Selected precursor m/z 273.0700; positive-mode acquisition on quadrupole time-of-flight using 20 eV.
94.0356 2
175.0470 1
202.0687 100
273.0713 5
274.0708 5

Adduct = [M+H-NH3]+
Formula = C14H15N3O2S
Fragments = 202.0687 C12H12NS+
Smiles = O=C(N)NC(=O)C(C)Nc1cccc(-c2ccsc2)c1
